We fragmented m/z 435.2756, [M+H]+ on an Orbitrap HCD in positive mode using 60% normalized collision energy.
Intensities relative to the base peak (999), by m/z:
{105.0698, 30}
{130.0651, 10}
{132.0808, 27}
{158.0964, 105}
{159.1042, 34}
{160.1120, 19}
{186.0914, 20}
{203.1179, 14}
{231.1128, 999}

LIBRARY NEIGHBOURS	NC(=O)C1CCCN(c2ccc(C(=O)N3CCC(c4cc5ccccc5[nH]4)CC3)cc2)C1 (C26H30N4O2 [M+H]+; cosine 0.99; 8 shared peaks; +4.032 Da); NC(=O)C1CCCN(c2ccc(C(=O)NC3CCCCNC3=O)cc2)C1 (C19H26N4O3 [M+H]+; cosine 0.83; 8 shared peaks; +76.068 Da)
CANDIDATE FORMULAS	C26H34N4O2 (+0.3 ppm), C21H35ClN8 (+2.3 ppm), C15H37ClF2N8O2 (-3.0 ppm), C19H31FN10O (+3.9 ppm), C18H38F4N4OS (-4.4 ppm); 32 CHNOPSFCl formulas within 5 ppm
FORMULA	C26H34N4O2
GROUPS	amide, tertiary amine, aniline nitrogen, benzene ring, piperidine
SMILES	O=C(NC1CCN(CCc2ccccc2)CC1)c1ccc(N2CCCC(C(N)=O)C2)cc1
